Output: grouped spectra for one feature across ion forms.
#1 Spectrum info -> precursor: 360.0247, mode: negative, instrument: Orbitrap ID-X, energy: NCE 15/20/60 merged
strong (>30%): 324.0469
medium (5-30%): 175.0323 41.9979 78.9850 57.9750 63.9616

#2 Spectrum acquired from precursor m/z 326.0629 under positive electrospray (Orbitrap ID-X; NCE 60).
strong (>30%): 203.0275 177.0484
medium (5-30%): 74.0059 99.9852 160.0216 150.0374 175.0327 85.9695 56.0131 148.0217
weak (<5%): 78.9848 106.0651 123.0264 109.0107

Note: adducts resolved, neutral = 325.0553 from 360.0247 as [M+Cl]-, 325.0556 from 326.0629 as [M+H]+.
- Best-fit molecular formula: C13H15N3O3S2
- Note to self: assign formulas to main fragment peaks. from the [M+H]+ precursor, 203.0275 C10H7N2OS+, 177.0484 C9H9N2S+, 175.0327 C9H7N2S+, 160.0216 C9H6NS+, 74.0059 C2H4NS+
- What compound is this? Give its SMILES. C(=O)(NCCS(C)(=O)=O)Nc1cc(-c2ccccc2)ns1
